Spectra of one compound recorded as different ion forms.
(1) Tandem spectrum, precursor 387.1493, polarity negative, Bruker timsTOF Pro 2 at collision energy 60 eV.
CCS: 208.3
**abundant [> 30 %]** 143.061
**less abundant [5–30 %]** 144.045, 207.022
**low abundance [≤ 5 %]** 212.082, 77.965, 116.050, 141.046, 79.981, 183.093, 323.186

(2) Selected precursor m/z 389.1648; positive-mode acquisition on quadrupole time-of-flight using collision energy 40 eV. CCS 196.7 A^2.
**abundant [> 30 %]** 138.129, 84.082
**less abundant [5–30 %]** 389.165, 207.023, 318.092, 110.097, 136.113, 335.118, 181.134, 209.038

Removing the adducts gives 388.1566 from 387.1493 as [M-H]-, 388.1575 from 389.1648 as [M+H]+.
Formula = C19H24N4O3S
Fragments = from the [M-H]- precursor, 207.022 C9H7N2O2S-; 141.046 C9H5N2-; 77.965 NO2S-
Smiles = NS(=O)(=O)c1cccc2c(C(=O)NC3CCN(CC4CC4)CC3)nccc12
